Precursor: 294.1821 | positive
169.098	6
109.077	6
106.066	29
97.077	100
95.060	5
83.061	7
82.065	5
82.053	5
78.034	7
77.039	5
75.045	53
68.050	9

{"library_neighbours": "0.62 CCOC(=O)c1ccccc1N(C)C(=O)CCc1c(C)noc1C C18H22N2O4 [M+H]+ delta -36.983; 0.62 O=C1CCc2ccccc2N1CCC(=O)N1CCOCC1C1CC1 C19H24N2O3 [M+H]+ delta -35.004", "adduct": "[M+H]+", "candidate_formulas": "C15H23N3O3 (+3.0 ppm), C14H28ClNO3 (-3.2 ppm), C12H27N3O3S (-8.5 ppm); 14 CHNOPSFCl formulas within 10 ppm", "formula": "C15H23N3O3", "smiles": "COC(OC)C(=O)N1CCN(CCc2ccncc2)CC1", "instrument": "Bruker timsTOF Pro 2", "collision_energy": "60 eV"}
